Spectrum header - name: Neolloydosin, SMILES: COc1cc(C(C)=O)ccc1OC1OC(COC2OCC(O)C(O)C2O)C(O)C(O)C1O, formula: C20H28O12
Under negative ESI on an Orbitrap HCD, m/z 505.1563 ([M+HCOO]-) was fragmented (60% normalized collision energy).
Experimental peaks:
"150.032","1.00" C8H6O3- / "59.013","0.23" C2H3O2- / "165.055","0.23" C9H9O3- / "71.013","0.18" C3H3O2- / "89.024","0.07" C3H5O3- / "85.029","0.03" C4H5O2- / "125.024","0.03" C6H5O3- / "44.998","0.03" CHO2-
